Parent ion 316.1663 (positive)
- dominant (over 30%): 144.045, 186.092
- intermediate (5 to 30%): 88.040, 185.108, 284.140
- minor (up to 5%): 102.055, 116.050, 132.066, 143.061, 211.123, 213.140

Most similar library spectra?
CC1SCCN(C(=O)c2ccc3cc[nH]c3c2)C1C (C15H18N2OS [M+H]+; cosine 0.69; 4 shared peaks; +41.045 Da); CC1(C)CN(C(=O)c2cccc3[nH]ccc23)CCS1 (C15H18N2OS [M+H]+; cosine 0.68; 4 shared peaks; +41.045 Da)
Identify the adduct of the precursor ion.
[M+H]+
Neutral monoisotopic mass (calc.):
315.1583
Formulas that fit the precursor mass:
C10H27ClN5O2P (-0.2 ppm), C17H21N3O3 (+2.3 ppm), C16H26ClNO3 (-3.5 ppm), C13H25F3NO2P (+4.8 ppm); 34 CHNOPSFCl formulas within 10 ppm
Which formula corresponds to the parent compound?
C17H21N3O3
Parent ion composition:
C17H22N3O3+
Main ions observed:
284.140 C16H18N3O2+; 213.140 C14H17N2+; 186.092 C12H12NO+; 185.108 C12H13N2+; 144.045 C9H6NO+; 143.061 C9H7N2+; 88.040 C3H6NO2+
Give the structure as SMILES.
CCCn1cc(C(=O)NC2CN(C(=O)OC)C2)c2ccccc21
Instrument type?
Bruker timsTOF Pro 2
Collision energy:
40 eV
CCS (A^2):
174.6
